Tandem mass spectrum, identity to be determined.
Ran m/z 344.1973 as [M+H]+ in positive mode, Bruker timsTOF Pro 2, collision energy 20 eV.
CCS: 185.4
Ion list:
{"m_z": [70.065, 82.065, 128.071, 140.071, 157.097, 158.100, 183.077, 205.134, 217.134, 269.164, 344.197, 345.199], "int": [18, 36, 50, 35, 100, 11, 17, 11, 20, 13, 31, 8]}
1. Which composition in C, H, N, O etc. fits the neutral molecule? C19H25N3O3
2. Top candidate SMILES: O=C1COC2(CCN(C(=O)NCC3CC(c4ccccc4)C3)CC2)N1
